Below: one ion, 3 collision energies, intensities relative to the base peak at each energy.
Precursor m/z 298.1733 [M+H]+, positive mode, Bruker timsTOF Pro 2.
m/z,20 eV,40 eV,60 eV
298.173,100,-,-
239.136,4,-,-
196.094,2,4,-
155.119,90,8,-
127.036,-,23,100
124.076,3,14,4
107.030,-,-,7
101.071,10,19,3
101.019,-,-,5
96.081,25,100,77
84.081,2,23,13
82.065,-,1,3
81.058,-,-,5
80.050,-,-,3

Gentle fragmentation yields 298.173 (C15H22F2N3O+) as the main ion, while stronger fragmentation makes 127.036 (C7H5F2+) the main ion.
{"fragments": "155.119 C8H15N2O+; 127.036 C7H5F2+; 124.076 C7H10NO+; 101.071 C4H9N2O+; 96.081 C6H10N+; 84.081 C5H10N+", "formula": "C15H21F2N3O", "smiles": "CNC(=O)CN1CCC(NCc2ccc(F)cc2F)CC1"}
